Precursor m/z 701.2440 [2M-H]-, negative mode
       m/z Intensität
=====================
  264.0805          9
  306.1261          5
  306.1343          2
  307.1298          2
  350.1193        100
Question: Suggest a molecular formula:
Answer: C16H21N3O4S
Question: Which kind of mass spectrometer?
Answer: Bruker timsTOF Pro 2
Question: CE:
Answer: 40 eV
Question: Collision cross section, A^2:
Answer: 252.4
